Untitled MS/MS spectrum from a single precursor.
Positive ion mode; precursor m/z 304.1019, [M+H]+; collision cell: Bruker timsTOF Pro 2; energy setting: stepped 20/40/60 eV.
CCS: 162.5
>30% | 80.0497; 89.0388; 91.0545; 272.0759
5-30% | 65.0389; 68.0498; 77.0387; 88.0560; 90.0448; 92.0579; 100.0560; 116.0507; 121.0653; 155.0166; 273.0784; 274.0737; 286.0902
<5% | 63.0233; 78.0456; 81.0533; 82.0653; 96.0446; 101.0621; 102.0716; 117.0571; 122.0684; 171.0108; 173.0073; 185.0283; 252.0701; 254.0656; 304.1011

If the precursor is [M+H]+, then M = 304.1019 - 1.0073 = 303.0946 Da.
43 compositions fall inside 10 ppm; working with C13H18FNO4S (+1.9 ppm; RDBE 5).
Sub-formulas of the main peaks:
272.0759 C12H15FNO3S+, loss of methanol (CH4O)
155.0166 C7H7O2S+, loss of C6H12FNO2
121.0653 C8H9O+, loss of C5H10FNO3S
116.0507 C5H7FNO+, loss of C8H12O3S
100.0560 C5H7FN+, loss of C8H12O4S
91.0545 C7H7+, loss of C6H12FNO4S; benzyl/tropylium
89.0388 C7H5+, loss of C6H14FNO4S
88.0560 C4H7FN+, loss of C9H12O4S
80.0497 C5H6N+, loss of C8H13FO4S
Substructures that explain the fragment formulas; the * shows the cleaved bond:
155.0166 *Cc1cccc(S(*)(=O)=O)c1
121.0653 *c1cccc(COC)c1
116.0507 *N1CC(F)CC1CO
100.0560 *CC1CC(F)CN1*
Output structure COCc1cccc(S(=O)(=O)N2CC(F)CC2CO)c1, formula C13H18FNO4S.
